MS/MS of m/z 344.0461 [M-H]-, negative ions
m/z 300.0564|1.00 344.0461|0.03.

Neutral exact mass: 345.0535. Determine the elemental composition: C15H17Cl2NO4. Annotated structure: O(C(=O)N1CCc2c(cc(Cl)c(C(=O)O)c2Cl)C1)C(C)(C)C. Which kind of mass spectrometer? Orbitrap ID-X. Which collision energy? merged NCE 15/20/60.
